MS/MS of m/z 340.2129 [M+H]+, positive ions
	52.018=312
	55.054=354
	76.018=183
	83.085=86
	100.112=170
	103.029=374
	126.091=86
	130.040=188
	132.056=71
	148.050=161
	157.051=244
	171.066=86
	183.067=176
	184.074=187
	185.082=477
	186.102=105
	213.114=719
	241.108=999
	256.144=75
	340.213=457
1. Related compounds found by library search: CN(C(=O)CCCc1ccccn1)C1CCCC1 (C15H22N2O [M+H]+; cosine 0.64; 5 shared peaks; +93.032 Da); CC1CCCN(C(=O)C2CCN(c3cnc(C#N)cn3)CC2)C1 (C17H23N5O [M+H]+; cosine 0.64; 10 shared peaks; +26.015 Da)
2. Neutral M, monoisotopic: 339.2059
3. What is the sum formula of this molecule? C19H25N5O
4. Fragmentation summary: 241.108 C13H13N4O+; 213.114 C12H13N4+; 185.082 C10H9N4+
5. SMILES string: CC1CCCN(C(=O)C2CCCN(c3cnc4nccnc4c3)C2)C1
6. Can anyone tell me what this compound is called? 3-(3-METHYLPIPERIDINE-1-CARBONYL)-1-{PYRIDO[2,3-B]PYRAZIN-7-YL}PIPERIDINE
7. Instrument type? Orbitrap ID-X, MSn scans merged into one pseudo-MS2
8. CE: merged NCE 20/40/45/60
